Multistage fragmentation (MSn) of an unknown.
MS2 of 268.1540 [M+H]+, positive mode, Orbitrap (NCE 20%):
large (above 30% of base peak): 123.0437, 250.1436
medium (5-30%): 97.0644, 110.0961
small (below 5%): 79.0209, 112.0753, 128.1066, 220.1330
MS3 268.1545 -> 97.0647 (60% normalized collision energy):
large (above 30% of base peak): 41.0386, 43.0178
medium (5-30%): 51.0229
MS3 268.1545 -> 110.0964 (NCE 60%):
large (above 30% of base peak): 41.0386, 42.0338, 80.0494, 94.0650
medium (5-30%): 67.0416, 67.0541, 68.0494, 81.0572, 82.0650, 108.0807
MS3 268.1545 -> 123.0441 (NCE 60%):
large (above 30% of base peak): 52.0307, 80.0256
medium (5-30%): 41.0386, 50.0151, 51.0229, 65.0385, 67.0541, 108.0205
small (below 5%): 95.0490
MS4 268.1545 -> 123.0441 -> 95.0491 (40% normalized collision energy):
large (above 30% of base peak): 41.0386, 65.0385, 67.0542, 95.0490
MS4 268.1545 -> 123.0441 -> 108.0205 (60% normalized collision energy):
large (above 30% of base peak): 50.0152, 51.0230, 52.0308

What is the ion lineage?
C14H22NO4+ -(C8H13NO3)-> C6H9O+
C14H22NO4+ -(C7H10O4)-> C7H12N+
C14H22NO4+ -(C7H15NO2)-> C7H7O2+ -(CO)-> C6H7O+
C14H22NO4+ -(C7H15NO2)-> C7H7O2+ -(CH3)-> C6H4O2+
Q: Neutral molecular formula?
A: C14H21NO4
Q: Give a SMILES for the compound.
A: CCc1occc1C(=O)N(C)CC1(O)CCOCC1
